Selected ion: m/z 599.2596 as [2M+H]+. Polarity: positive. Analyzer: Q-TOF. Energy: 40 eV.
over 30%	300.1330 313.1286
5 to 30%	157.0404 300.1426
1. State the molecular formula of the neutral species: C16H17N3O3
2. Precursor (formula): C32H35N6O6+
3. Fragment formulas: 300.1330 C16H18N3O3+, 157.0404 C9H5N2O+
4. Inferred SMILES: CC1CCC(C(=O)O)CN1C(=O)c1ccc2nccnc2c1
